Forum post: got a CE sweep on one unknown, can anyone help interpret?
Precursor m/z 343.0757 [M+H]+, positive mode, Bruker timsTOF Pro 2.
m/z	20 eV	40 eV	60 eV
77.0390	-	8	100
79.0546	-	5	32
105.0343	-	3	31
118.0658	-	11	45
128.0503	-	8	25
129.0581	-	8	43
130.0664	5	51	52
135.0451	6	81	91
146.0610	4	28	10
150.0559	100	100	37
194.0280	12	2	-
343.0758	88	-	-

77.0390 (C6H5+) becomes the base peak at high energy, while 150.0559 (C8H8NO2+) holds that role at low energy.
{"formula": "C17H14N2O4S", "smiles": "O=S(=O)(NCc1cccc2c1OCO2)c1cnc2ccccc2c1", "name": "N-[(1,3-dioxaindan-4-yl)methyl]quinoline-3-sulfonamide"}
